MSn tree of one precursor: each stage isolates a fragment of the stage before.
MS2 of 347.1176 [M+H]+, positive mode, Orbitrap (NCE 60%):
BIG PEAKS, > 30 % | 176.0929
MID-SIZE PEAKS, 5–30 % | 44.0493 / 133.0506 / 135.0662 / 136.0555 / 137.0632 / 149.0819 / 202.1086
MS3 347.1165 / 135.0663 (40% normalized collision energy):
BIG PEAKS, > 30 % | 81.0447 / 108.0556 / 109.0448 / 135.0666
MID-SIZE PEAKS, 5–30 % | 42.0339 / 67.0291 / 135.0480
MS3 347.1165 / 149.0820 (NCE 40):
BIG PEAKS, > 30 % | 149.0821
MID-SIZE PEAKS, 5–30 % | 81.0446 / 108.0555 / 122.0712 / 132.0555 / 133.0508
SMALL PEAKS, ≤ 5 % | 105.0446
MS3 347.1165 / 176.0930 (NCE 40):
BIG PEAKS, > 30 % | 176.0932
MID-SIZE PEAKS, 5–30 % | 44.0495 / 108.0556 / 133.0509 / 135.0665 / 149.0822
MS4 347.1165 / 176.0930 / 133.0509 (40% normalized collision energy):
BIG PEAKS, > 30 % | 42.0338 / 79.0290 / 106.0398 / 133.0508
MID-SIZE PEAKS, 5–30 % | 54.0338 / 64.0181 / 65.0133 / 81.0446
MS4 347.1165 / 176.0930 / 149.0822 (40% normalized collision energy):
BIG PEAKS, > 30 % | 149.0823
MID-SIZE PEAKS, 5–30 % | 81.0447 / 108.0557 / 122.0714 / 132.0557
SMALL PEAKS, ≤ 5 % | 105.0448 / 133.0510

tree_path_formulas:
C16H17ClFN6+, minus C10H10ClFN2 gives C6H7N4+
C16H17ClFN6+, minus C8H7ClFN gives C8H10N5+, minus C2H5N gives C6H5N4+
C16H17ClFN6+, minus C8H7ClFN gives C8H10N5+, minus CHN gives C7H9N4+
FORMULA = C16H16ClFN6
SMILES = Cn1cnc2c(N3CCN(c4ccc(F)c(Cl)c4)CC3)ncnc21
NAME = 6-[4-(3-chloro-4-fluorophenyl)piperazin-1-yl]-9-methyl-9H-purine
